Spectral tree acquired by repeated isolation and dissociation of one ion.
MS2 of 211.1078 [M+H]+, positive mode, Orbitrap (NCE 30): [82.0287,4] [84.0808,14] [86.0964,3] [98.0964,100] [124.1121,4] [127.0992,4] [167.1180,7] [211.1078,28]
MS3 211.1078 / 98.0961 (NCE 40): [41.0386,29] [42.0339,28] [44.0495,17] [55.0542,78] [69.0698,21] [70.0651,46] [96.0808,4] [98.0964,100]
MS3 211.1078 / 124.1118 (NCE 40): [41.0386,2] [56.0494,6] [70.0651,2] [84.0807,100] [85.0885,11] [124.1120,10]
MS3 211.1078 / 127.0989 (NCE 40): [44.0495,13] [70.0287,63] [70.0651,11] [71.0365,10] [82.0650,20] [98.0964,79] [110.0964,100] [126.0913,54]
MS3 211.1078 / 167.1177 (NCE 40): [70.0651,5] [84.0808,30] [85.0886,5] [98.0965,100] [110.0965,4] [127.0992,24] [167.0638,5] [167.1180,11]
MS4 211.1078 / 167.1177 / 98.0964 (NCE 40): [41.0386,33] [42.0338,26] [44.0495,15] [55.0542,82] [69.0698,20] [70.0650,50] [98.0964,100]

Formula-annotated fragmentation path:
C10H15N2O3+, minus C4H3NO3 gives C6H12N+
C10H15N2O3+, minus CO2 gives C9H15N2O+, minus C3H3NO gives C6H12N+
Formula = C10H14N2O3
Smiles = O=C(O)c1cc(CN2CCCCC2)on1
